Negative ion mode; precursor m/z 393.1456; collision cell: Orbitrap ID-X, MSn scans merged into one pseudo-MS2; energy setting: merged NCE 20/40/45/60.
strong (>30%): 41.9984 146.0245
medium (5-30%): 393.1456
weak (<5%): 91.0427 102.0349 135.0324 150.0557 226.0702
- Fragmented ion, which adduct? [M-H]-
- Molecular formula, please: C22H22N2O5
- What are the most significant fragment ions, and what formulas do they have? 146.0245 C8H4NO2-, 91.0427 C6H5N-, 41.9984 CNO-
- SMILES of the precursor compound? COC(=O)c1ccc(NC(=O)CCCCCN2C(=O)c3ccccc3C2=O)cc1
